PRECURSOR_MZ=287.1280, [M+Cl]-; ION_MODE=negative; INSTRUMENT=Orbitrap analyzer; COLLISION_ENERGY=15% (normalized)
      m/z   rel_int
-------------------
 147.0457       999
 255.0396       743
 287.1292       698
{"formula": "C12H20N4O2", "smiles": "CC(C#N)(CCCO)N=NC(C)(C#N)CCCO"}
